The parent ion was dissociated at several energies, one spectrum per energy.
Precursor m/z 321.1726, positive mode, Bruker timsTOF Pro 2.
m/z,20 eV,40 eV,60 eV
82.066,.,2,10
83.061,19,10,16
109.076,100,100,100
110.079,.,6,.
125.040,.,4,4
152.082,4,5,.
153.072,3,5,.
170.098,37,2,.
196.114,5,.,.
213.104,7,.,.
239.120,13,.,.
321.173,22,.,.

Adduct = [M+H]+
Fragments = 239.120 C12H16FN2O2+; 170.098 C9H13FNO+; 109.076 C6H9N2+; 83.061 C4H7N2+
Formula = C16H21FN4O2
Smiles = CC(COc1ccccc1F)NC(=O)NC(C)c1cnn(C)c1
